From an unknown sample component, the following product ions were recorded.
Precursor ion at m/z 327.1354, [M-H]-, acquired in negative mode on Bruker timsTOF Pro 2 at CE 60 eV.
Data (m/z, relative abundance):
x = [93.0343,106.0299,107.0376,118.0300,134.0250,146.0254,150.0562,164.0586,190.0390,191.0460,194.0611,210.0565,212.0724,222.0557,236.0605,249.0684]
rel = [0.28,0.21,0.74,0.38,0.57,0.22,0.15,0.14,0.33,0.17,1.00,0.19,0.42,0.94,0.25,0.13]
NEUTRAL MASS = 328.1423
PRECURSOR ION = C18H19N2O4-
FORMULA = C18H20N2O4
NAME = 5-methoxy-2-[2-(methoxymethyl)benzamido]-N-methylbenzamide
SMILES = CNC(=O)c1cc(OC)ccc1NC(=O)c1ccccc1COC
